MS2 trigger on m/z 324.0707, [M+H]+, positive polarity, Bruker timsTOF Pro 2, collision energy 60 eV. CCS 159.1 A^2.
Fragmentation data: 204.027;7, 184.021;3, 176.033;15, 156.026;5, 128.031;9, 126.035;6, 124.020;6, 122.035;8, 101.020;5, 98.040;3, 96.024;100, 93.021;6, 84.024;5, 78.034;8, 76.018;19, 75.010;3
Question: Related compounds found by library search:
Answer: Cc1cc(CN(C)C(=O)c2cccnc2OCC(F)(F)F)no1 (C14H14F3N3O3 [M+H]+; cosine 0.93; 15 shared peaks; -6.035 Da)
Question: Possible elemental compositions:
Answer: C13H8F3N5O2 (+1.3 ppm), C10H18ClN5OS2 (-2.2 ppm), C11H13N7OS2 (+3.5 ppm), C10H12F3N5O2S (-9.2 ppm); 76 CHNOPSFCl formulas within 10 ppm
Question: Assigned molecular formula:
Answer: C13H8F3N5O2
Question: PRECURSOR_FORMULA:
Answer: C13H9F3N5O2+
Question: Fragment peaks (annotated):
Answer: 176.033 C7H5F3NO+; 156.026 C7H4F2NO+; 128.031 C6H4F2N+; 78.034 C5H4N+; 76.018 C5H2N+
Question: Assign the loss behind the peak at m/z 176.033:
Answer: C6H4N4O
Question: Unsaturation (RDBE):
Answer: 11
Question: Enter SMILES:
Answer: n1oc(-c2cccnc2OCC(F)(F)F)nc1-c1cnccn1
